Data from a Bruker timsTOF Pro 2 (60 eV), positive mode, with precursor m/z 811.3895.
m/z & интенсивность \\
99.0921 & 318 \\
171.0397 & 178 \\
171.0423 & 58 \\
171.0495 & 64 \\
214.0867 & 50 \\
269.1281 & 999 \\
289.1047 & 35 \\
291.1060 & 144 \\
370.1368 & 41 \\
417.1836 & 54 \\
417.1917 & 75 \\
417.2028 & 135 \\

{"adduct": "[2M+Na]+", "formula": "C22H26N4O3", "groups": "amide; phenol; tertiary amine; benzene ring; piperazine", "smiles": "CC(C)(C)c1nc(CN2CCN(C(=O)c3cc4ccccc4cc3O)CC2)no1"}
